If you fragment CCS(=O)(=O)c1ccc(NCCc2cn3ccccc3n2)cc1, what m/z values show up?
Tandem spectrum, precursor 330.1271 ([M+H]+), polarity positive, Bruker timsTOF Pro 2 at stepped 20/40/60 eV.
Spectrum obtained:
tall: 133.0767 330.1280 | medium: 78.0345 105.0534 132.0688 145.0768 198.0593 | short: 118.0555 131.0610 170.0278
CCS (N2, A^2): 168.4
